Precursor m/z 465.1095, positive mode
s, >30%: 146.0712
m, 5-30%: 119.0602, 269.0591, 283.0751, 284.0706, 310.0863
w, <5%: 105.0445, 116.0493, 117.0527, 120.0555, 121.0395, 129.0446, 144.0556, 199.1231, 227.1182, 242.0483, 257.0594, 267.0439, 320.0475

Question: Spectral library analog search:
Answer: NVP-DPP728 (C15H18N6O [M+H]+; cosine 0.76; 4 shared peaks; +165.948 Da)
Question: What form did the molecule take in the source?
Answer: [M+H]+
Question: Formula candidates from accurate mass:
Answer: C22H18Cl2N8 (-2.0 ppm), C10H19F6N6O6P (+3.1 ppm), C19H27Cl2FN4S2 (-3.4 ppm), C17H28ClF2O6PS (+4.6 ppm); 205 CHNOPSFCl formulas within 5 ppm
Question: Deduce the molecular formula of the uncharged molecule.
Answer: C22H18Cl2N8
Question: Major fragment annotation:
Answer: 284.0706 C14H11ClN5+; 146.0712 C8H8N3+; 119.0602 C7H7N2+
Question: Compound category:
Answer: Pyrimidines and pyrimidine derivatives
Question: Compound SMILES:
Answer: c1nc(NCCNc2ccc(C#N)cn2)nc(-c2ccc(Cl)cc2Cl)c1-c1ncc(C)[nH]1
Question: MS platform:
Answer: Orbitrap ID-X
Question: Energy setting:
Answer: NCE 60
